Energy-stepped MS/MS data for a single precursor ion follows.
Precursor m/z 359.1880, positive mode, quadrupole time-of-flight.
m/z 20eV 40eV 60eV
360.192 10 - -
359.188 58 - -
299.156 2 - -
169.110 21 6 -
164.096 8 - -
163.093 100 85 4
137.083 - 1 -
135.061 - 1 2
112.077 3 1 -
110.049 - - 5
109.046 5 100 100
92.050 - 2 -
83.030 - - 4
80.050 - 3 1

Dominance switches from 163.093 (C11H12F+) to 109.046 (C7H6F+) across the collision energy range.
Q: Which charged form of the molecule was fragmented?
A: [M+H]+
Q: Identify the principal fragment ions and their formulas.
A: 163.093 C11H12F+; 109.046 C7H6F+
Q: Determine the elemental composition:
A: C19H23FN4O2
Q: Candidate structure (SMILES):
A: COC1CN(C(=O)C2(c3cccc(F)c3)CCCC2)CC1c1c[nH]nn1
